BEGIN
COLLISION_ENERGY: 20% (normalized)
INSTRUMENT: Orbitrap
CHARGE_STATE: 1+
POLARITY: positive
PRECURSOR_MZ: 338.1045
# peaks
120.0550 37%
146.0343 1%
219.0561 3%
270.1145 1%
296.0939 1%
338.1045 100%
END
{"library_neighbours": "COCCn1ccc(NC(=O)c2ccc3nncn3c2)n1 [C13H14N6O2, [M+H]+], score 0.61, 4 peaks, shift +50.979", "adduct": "[M+H]+", "candidate_formulas": "C17H12FN5O2 (-0.8 ppm), C10H17F5N3O2P (-1.9 ppm), C14H18F3NO3S (+3.8 ppm), C12H21ClN3O4P (+4.2 ppm); 38 CHNOPSFCl formulas within 5 ppm", "formula": "C17H12FN5O2", "smiles": "Cc1ccc(-c2nnc(Cc3nc(-c4ccccn4)no3)o2)cc1F", "name": "2-(5-{[5-(3-fluoro-4-methylphenyl)-1,3,4-oxadiazol-2-yl]methyl}-1,2,4-oxadiazol-3-yl)pyridine"}
